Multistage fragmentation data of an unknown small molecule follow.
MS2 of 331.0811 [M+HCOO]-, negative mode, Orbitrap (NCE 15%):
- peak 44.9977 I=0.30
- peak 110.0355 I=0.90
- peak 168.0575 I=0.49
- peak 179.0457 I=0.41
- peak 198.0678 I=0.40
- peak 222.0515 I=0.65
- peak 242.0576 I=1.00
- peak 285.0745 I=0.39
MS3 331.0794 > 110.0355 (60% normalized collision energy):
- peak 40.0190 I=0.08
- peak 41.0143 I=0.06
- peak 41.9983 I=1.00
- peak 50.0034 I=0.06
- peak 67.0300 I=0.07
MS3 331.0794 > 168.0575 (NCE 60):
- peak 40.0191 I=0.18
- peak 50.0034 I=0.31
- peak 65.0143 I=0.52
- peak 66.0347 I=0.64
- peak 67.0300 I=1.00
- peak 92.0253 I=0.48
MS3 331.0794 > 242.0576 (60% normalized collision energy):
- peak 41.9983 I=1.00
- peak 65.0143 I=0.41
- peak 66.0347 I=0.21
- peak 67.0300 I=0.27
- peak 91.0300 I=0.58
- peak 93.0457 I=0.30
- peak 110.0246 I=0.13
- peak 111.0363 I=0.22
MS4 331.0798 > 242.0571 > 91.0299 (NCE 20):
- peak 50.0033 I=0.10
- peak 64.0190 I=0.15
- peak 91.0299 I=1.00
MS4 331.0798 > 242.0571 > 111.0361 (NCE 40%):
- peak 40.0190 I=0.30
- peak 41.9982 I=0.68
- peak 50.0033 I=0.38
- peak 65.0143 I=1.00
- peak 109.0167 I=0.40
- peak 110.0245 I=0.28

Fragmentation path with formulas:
C10H12FN6O6- -(C6H8FN3O5)-> C4H4N3O-
C10H12FN6O6- -(C3H5N3O5)-> C7H7FN3O-
C10H12FN6O6- -(CH3N3O2)-> C9H9FN3O4- -(C4H6FNO4)-> C5H3N2-
C10H12FN6O6- -(CH3N3O2)-> C9H9FN3O4- -(C4H5NO4)-> C5H4FN2-
- Neutral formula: C9H11FN6O4
- Resolved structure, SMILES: [N-]=[N+]=NC1(CO)OC(n2ccc(N)nc2=O)C(F)C1O
- Compound: Azvudine
